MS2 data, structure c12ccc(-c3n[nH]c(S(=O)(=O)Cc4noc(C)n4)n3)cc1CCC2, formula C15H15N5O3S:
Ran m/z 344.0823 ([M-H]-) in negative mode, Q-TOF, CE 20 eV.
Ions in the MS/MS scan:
83.025 / 65 = C3H3N2O-, 184.088 / 58 = C11H10N3-, 226.099 / 36, 238.109 / 4, 248.051 / 100 = C11H10N3O2S-, 280.120 / 2, 302.073 / 16 = C13H12N5O2S-, 344.084 / 100 = C15H14N5O3S-
Collision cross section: 185.9
